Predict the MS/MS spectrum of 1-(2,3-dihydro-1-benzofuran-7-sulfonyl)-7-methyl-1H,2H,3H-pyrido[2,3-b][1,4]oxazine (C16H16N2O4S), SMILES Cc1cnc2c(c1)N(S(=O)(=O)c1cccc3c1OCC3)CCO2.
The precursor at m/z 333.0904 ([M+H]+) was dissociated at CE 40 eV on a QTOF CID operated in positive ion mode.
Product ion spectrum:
strong [over 30%]: [109.053 123.069 149.072 150.079]
medium [5 to 30%]: [80.050 94.066 95.073 108.045 122.061 135.056]
weak [up to 5%]: [93.058 121.077]
